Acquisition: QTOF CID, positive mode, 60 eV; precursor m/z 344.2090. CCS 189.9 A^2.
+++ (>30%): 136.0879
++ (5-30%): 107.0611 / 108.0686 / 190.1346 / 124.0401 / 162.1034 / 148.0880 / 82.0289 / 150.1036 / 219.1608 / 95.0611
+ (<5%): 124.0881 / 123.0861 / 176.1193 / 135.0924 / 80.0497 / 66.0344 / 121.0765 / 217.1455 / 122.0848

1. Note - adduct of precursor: [M+H]+
2. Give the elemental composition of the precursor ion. C18H26N5O2+
3. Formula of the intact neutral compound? C18H25N5O2
4. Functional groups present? amide; aniline nitrogen; piperidine; pyrimidine
5. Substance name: N-[1-(2,6-dimethylpyrimidin-4-yl)piperidin-4-yl]-N,3,5-trimethyl-1,2-oxazole-4-carboxamide
6. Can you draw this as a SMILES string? Cc1cc(N2CCC(N(C)C(=O)c3c(C)noc3C)CC2)nc(C)n1
